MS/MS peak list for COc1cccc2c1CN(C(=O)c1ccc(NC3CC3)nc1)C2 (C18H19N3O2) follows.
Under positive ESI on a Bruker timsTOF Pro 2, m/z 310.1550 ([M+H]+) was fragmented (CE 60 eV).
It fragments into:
ProductMz | Abundance
78.034 | 0.77
94.066 | 0.36
117.058 | 0.26
118.059 | 0.27
119.061 | 1.00
133.052 | 0.23
133.076 | 0.49
